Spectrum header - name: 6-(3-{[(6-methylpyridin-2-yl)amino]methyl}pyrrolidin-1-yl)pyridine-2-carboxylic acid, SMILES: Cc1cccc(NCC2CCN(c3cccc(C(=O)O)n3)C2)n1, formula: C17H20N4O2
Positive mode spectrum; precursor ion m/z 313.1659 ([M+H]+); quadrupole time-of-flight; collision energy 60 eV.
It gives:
78.034(29) / 92.050(35) / 94.065(7) / 107.061(36) / 121.077(30) / 131.062(5) / 132.070(5) / 133.077(57) / 145.076(7) / 146.085(5) / 147.093(100) / 161.108(8)
Collision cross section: 167.9
